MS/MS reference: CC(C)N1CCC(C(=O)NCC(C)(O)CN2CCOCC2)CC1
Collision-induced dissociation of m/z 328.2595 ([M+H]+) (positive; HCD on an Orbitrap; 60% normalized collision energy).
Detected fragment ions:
42.0337 (0.04) <C2H4N+>
55.0541 (0.07) <C4H7+>
56.0493 (0.15) <C3H6N+>
68.0492 (0.04) <C4H6N+>
70.0648 (0.08) <C4H8N+>
84.0805 (0.49) <C5H10N+>
94.0649 (0.22) <C6H8N+>
96.0805 (0.05) <C6H10N+>
100.0755 (0.53) <C5H10NO+>
108.0807 (0.03) <C7H10N+>
110.0964 (0.04) <C7H12N+>
112.0755 (0.54) <C6H10NO+>
112.1119 (0.09) <C7H14N+>
126.1276 (0.14) <C8H16N+>
128.1068 (0.08) <C7H14NO+>
136.1119 (0.05) <C9H14N+>
140.1069 (0.69) <C8H14NO+>
154.1226 (1.00) <C9H16NO+>
158.1175 (0.06) <C8H16NO2+>
172.1331 (0.04) <C9H18NO2+>
